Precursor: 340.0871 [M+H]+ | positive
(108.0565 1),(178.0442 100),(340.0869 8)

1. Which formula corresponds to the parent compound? C16H13N5O2S
2. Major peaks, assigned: 178.0442 C8H8N3S+
3. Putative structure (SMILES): c1(OCc2csc(-c3cnn(C)c3)n2)ccc(-c2nnco2)cc1
4. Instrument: Bruker timsTOF Pro 2
5. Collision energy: 20 eV
6. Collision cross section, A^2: 179.2
